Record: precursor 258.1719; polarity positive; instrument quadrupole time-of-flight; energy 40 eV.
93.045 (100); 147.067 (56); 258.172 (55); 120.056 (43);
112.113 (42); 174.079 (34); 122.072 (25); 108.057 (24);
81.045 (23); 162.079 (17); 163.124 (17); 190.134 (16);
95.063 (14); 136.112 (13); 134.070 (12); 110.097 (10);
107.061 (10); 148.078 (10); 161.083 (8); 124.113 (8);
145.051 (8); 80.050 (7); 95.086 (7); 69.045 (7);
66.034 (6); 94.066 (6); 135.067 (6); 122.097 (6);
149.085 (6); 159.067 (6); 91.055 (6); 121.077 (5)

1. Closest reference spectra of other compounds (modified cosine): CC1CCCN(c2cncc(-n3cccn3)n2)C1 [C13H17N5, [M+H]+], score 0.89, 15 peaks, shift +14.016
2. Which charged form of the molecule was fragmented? [M+H]+
3. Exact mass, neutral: 257.1640
4. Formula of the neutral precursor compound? C14H19N5
5. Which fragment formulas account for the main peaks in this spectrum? 174.079 C8H8N5+; 162.079 C7H8N5+; 147.067 C7H7N4+; 122.072 C6H8N3+; 120.056 C6H6N3+; 112.113 C7H14N+; 108.057 C5H6N3+; 81.045 C4H5N2+
6. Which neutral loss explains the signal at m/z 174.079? C6H12
7. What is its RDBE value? 8
8. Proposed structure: c1cnn(-c2cncc(N3CCCCCCC3)n2)c1
